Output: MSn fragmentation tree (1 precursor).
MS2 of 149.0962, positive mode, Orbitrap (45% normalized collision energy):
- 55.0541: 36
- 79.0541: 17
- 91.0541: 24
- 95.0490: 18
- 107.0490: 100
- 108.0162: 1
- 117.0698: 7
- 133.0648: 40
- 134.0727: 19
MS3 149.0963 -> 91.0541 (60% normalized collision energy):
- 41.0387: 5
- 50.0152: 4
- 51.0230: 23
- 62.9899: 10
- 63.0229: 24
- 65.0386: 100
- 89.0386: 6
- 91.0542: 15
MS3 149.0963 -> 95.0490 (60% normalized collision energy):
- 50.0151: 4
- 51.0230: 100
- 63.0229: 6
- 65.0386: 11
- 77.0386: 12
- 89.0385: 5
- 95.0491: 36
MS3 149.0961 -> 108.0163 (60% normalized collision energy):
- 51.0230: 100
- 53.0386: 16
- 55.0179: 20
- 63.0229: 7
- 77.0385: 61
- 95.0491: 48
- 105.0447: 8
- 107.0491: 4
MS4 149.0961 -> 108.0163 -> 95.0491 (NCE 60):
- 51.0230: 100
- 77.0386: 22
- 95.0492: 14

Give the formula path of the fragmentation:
C10H13O+ -(C3H6O)-> C7H7+
C10H13O+ -(C4H6)-> C6H7O+
Name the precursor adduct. [M+H]+
What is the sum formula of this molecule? C10H12O
Assigned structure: CC(C)c1cccc(=O)cc1
Identify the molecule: Nezukone
What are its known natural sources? Etlingera elatior, Alpinia zerumbet
